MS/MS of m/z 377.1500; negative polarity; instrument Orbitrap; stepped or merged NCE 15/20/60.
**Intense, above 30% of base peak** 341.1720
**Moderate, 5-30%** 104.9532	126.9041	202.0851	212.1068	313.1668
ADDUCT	[M+Cl]-
NEUTRAL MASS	342.1804
FORMULA	C17H22N6O2
GROUPS	amide; benzene ring
SMILES	CN(C)C(=O)c1nnn(-c2ccc(NC(=O)CC3CCCC3)cc2)n1
